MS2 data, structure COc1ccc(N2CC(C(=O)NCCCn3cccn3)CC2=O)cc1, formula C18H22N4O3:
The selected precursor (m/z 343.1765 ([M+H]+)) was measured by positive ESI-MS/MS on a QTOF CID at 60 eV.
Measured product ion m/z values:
149.048:4 140.071:5 136.076:100 121.053:35 120.045:3 112.040:5 109.077:24 108.058:31 94.042:7 93.058:12 84.045:7 81.045:12 79.055:2 78.046:4 77.039:8 67.042:3
Ion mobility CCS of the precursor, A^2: 174.3
